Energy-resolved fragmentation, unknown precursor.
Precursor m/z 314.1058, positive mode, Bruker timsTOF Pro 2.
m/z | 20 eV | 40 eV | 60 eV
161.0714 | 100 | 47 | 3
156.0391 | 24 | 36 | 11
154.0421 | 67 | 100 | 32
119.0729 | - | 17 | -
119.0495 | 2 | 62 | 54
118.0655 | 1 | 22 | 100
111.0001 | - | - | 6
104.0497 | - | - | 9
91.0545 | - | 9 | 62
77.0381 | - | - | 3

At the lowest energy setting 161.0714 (C9H9N2O+) is the base peak; at the highest, 118.0655 (C8H8N+) is.
ADDUCT	[M+H]+
FORMULA	C17H16ClN3O
SMILES	Cc1cccc(-c2nnc(C(C)Nc3ccc(Cl)cc3)o2)c1
